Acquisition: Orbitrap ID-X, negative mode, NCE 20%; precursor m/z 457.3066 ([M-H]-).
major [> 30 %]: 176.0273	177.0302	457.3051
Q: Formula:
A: C27H42N2O4
Q: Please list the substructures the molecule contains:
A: amide, ketone
Q: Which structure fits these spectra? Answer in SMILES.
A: CC12CCC(C(=O)NCCCCCNC(=O)C34CCC(C)(C(=O)C3)C4(C)C)(CC1=O)C2(C)C
